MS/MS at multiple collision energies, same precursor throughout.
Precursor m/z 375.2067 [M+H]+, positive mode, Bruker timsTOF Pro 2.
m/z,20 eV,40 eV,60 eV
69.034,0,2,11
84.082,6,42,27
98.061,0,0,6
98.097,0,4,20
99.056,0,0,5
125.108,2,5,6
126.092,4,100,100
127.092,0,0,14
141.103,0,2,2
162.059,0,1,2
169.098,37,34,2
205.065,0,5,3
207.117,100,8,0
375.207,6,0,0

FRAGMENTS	169.098 C8H13N2O2+; 126.092 C7H12NO+; 98.097 C6H12N+; 84.082 C5H10N+; 69.034 C4H5O+
FORMULA	C16H30N4O4S
SMILES	CCN(C1CCN(C(=O)NC(C)CN2CCCC2=O)CC1)S(C)(=O)=O
